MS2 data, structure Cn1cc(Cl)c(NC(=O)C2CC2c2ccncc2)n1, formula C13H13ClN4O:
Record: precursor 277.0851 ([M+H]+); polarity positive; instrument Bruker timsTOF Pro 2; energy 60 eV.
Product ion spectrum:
large, 30-100%: 118.0653 [C8H8N+] / 117.0577 [C8H7N+] / 91.0549 [C7H7+]
medium, 5-30%: 146.0603 [C9H8NO+] / 106.0659 [C7H8N+] / 104.0501 [C7H6N+] / 97.0637 / 90.0470 [C7H6+] / 89.0394 [C7H5+] / 77.0393 [C6H5+]
small, 0-5%: 79.0428 [C5H5N+] / 78.0347 [C5H4N+]
